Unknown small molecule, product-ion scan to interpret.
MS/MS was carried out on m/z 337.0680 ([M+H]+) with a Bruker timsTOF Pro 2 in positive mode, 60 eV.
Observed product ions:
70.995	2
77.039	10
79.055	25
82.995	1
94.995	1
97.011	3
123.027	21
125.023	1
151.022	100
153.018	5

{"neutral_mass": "336.0602", "precursor_ion": "C15H17N2O3S2+", "diagnostic_ions": "77.039 = phenyl", "formula": "C15H16N2O3S2", "groups": "amide; aniline nitrogen; sulfonamide; benzene ring; thiophene", "smiles": "CS(=O)(=O)Nc1ccccc1NC(=O)c1cc2c(s1)CCC2"}
